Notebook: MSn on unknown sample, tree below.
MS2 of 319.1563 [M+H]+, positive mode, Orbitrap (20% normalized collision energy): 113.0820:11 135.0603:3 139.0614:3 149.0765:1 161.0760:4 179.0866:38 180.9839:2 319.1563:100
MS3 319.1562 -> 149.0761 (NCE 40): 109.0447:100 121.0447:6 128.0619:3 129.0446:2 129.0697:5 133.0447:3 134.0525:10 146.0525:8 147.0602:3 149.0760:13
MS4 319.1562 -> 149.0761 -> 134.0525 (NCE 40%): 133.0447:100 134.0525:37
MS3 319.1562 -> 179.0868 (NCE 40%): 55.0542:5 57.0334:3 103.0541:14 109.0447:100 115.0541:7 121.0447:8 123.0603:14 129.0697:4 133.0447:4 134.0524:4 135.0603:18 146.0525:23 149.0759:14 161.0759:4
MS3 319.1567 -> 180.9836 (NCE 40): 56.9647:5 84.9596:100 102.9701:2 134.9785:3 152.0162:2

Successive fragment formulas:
C16H20FN4O2+ -(C6H10N4O2)-> C10H10F+ -(CH3)-> C9H7F+
C16H20FN4O2+ -(C5H8N4O)-> C11H12FO+
{"formula": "C16H19FN4O2", "smiles": "n1(CC)cnnc1NC(=O)C1(c2cccc(F)c2)CCOCC1"}
